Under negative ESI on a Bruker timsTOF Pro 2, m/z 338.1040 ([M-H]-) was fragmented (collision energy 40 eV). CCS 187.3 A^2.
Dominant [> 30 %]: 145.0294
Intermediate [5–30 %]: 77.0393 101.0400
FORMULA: C19H17NO5
SMILES: COc1ccc(CNC(=O)c2cc(=O)c3ccccc3o2)cc1OC
